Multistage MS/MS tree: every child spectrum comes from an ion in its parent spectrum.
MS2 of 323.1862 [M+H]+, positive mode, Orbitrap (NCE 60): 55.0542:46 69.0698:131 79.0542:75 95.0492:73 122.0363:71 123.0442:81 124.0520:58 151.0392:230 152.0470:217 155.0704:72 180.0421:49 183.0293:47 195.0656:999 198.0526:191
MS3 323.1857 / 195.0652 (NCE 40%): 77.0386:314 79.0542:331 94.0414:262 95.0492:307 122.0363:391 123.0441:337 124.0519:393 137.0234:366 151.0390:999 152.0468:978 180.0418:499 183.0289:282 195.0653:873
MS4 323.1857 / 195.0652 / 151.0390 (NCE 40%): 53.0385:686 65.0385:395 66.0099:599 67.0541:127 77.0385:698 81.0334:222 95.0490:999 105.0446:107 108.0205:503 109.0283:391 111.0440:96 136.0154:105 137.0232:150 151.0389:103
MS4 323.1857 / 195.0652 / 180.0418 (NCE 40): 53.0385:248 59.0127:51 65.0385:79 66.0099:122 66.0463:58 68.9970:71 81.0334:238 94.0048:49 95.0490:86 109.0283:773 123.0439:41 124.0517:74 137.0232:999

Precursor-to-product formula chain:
C18H27O5+, minus C8H16O gives C10H11O4+, minus C2H4O gives C8H7O3+
C18H27O5+, minus C8H16O gives C10H11O4+, minus CH3 gives C9H8O4+
formula: C18H26O5
smiles: COc1cc(OC)c(C(=O)OC2CC(C)CC(C)C2)cc1OC
